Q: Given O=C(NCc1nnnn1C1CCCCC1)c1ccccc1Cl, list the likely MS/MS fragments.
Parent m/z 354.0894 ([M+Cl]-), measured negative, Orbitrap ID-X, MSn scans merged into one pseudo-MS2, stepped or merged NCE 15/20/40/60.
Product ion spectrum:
318.1117 100 C15H17ClN5O-
123.0928 84
42.0096 45
354.0865 26
41.0143 14
